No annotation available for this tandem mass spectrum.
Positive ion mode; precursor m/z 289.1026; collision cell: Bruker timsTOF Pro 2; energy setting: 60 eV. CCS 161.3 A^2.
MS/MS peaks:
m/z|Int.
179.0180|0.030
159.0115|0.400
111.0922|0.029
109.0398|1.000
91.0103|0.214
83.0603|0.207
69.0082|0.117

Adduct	[M+H]+
Formula	C10H11F3N6O
Smiles	CCn1nc(C)cc1C(=O)Nc1nnc(C(F)(F)F)[nH]1
